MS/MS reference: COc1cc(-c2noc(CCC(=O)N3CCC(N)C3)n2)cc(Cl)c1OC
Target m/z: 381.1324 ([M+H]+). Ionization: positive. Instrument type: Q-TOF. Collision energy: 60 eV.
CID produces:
217.0608   103 C11H9N2O3+
169.0962   106
141.1030   364 C7H13N2O+
141.0664   800
124.0756   135 C7H10NO+
123.0918   178 C7H11N2+
123.0555   555
113.0714   316 C5H9N2O+
96.0452   174 C5H6NO+
95.0608   519 C5H7N2+
87.0921   167 C4H11N2+
85.0399   212 C3H5N2O+
84.0448   82 C4H6NO+
81.0449   962 C4H5N2+
70.0656   999 C4H8N+
68.0498   95 C4H6N+
CCS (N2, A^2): 193.7
